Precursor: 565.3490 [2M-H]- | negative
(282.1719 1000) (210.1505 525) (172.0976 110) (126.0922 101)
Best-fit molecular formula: C15H25NO4. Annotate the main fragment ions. 282.1719 C15H24NO4-, 210.1505 C12H20NO2-, 172.0976 C8H14NO3-, 126.0922 C7H12NO-. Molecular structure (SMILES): O=C(O)CCN(CC1CCCO1)C(=O)C1CCCCC1. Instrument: Bruker timsTOF Pro 2. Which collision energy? 20/40/60 eV combined. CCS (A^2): 244.4.
